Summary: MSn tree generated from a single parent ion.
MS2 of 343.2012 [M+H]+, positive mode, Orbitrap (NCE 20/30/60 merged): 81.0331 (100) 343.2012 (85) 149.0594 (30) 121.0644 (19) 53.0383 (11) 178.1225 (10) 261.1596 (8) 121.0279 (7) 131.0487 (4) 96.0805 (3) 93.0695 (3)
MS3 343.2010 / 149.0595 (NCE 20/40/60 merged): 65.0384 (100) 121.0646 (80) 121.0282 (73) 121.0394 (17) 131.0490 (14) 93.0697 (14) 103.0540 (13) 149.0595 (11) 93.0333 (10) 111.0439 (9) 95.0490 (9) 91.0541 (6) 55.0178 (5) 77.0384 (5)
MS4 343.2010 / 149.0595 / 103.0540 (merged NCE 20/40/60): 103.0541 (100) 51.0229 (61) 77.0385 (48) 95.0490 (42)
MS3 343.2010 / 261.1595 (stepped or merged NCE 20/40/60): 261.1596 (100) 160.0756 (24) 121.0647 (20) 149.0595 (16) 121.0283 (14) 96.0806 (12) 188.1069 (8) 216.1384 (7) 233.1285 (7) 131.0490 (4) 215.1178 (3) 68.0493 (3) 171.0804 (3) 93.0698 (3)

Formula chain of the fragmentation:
C20H27N2O3+, minus C11H18N2O gives C9H9O2+, minus CH2O2 gives C8H7+
C20H27N2O3+, minus C5H6O gives C15H21N2O2+
Elemental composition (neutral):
C20H26N2O3
Structure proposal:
CCOc1ccccc1C(=O)NCC1CCN(Cc2ccco2)CC1
